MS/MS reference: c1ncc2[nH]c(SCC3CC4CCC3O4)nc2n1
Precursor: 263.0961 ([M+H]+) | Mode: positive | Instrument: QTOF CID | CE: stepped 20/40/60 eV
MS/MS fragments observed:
153.023  100 (C5H5N4S+), 263.097  67 (C12H15N4OS+), 77.039  10 (C6H5+), 91.055  9 (C7H7+), 93.070  7 (C7H9+), 126.013  7, 95.048  3 (C6H7O+), 99.002  2.
